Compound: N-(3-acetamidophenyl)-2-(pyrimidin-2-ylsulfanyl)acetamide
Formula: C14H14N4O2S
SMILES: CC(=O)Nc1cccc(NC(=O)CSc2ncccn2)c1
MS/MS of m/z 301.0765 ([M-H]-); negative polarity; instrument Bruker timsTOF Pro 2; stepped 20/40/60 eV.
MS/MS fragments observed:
94.042 6
95.025 5
107.061 2
111.002 31
125.018 3
133.041 2
164.017 7
166.033 5
175.050 4
185.084 30
206.027 2
227.094 100
301.076 7
Ion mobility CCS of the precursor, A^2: 177.7
